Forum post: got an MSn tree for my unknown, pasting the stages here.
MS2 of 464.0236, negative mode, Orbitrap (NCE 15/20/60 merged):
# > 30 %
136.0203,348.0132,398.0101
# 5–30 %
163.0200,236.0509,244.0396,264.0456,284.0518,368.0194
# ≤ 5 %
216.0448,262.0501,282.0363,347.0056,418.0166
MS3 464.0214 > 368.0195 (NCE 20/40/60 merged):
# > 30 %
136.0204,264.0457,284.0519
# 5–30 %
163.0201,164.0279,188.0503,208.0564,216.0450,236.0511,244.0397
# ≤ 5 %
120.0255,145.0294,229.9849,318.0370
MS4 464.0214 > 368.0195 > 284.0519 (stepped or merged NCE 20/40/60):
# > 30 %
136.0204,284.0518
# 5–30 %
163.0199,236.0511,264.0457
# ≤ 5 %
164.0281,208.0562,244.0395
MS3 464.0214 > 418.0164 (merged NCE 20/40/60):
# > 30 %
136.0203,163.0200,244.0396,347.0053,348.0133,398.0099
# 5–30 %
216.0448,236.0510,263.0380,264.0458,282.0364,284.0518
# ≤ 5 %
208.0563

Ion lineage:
C18H11F5NO6S- -(CH2O2)-> C17H9F5NO4S-
ADDUCT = [M+HCOO]-
FORMULA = C17H10F5NO4S
NAME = (Rac)-PT2399
SMILES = N#Cc1cc(F)cc(Oc2ccc(S(=O)(=O)C(F)F)c3c2CC(F)(F)C3O)c1
